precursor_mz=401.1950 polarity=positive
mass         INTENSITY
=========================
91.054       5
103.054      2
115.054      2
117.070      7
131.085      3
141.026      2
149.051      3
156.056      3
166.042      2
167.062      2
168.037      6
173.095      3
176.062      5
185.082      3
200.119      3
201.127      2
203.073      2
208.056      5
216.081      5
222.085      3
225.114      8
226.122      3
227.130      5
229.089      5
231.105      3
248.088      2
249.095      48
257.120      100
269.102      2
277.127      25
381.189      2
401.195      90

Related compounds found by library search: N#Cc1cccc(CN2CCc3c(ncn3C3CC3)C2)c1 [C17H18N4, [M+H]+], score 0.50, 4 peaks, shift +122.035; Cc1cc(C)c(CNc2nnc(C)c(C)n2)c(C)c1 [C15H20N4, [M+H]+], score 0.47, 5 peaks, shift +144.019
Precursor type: [M+H]+
Monoisotopic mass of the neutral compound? 400.1875
Possible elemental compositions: C22H23F3N4 (+0.6 ppm), C18H35Cl2FN2S (-1.2 ppm), C24H32OS2 (-4.3 ppm); 50 CHNOPSFCl formulas within 5 ppm
Elemental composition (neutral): C22H23F3N4
Which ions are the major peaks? 277.127 C14H15F2N4+; 257.120 C14H14FN4+; 249.095 C12H11F2N4+; 225.114 C13H13N4+; 117.070 C9H9+
Diagnostic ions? 91.054 = benzyl/tropylium
Putative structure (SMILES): FC(F)(F)c1c(N2CCC(c3ccccc3)CC2)ccn2c(CC3CC3)nnc12
Instrument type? Orbitrap ID-X
Which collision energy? merged NCE 20/60
